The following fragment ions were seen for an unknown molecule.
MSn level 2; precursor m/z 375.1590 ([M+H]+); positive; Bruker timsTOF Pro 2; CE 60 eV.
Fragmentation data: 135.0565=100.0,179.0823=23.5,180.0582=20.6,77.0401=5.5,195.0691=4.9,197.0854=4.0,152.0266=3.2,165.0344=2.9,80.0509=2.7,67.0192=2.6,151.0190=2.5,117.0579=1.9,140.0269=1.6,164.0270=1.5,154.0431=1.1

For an [M+H]+ ion, the uncharged species has mass 375.1590 - 1.0073 = 374.1517 Da.
10 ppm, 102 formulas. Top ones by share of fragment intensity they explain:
C14H20F2N6O4 +0.8 ppm, 100%
C19H23ClN4O2 +2.1 ppm, 100%
C17H22N6O2S -2.1 ppm, 100%
C18H23N4O3P +2.5 ppm, 100%
Fragment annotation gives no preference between C19H23ClN4O2 and C14H20F2N6O4; C19H23ClN4O2 is the formula (+2.1 ppm, RDBE 10).
Fragments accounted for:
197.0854 C10H14ClN2+, loss of C9H10N2O2
195.0691 C10H12ClN2+, loss of C9H12N2O2
180.0582 C10H11ClN+, loss of C9H13N3O2
179.0823 C9H11N2O2+, loss of C10H13ClN2
152.0266 C8H7ClN+, loss of C11H17N3O2
The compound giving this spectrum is rac-5-chloro-2-{1-[(5R,7S)-5,7-dimethyl-1H,4H,5H,7H-pyrano[3,4-c]pyrazole-3-carbonyl]piperidin-4-yl}pyridine, C19H23ClN4O2, SMILES CC1Cc2c(C(=O)N3CCC(c4ccc(Cl)cn4)CC3)n[nH]c2C(C)O1.
